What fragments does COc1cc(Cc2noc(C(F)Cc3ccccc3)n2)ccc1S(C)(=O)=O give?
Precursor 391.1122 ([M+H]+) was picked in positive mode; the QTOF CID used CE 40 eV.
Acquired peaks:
[103.055,35]
[107.049,8]
[122.037,9]
[123.061,16]
[131.050,59]
[137.060,100]
[145.040,14]
[147.056,25]
[160.073,9]
[161.072,66]
[162.079,74]
[173.035,41]
[173.072,16]
[187.088,12]
[188.059,80]
[189.066,55]
[236.108,11]
[249.104,12]
[263.118,11]
[264.126,13]
